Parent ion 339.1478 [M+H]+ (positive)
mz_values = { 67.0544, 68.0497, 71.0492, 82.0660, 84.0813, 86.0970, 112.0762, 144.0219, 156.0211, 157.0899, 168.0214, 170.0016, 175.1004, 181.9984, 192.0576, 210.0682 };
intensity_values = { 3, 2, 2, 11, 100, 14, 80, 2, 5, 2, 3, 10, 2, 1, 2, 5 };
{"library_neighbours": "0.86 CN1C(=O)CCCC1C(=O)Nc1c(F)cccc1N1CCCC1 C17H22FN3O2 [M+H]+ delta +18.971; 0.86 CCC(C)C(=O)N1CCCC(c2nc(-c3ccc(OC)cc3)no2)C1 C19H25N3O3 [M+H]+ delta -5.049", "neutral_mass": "338.1397", "candidate_formulas": "C17H23ClN2O3 (+2.4 ppm), C21H23O2P (-9.0 ppm), C13H19FN8S (-9.5 ppm); 54 CHNOPSFCl formulas within 10 ppm", "formula": "C17H23ClN2O3", "fragments": "170.0016 C7H5ClNO2+, 112.0762 C6H10NO+, 86.0970 C5H12N+, 84.0813 C5H10N+, 82.0660 C5H8N+", "groups": "urea; benzene ring; aryl chloride", "smiles": "CN(C(=O)Nc1cc(Cl)ccc1OCC1CCOC1)C1CCC1", "instrument": "Bruker timsTOF Pro 2", "collision_energy": "40 eV", "ccs": "177.6"}
